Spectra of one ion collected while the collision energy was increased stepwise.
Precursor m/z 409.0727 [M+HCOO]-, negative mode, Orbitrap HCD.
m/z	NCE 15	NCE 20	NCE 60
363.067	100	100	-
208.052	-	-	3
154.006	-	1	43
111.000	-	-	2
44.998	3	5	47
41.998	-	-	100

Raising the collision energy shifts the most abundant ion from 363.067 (C18H17Cl2N2O2-) to 41.998 (CNO-).
{"fragments": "363.067 C18H17Cl2N2O2-; 41.998 CNO-", "formula": "C18H18Cl2N2O2", "smiles": "O=C(NCCCCNC(=O)c1cccc(Cl)c1)c1cccc(Cl)c1"}
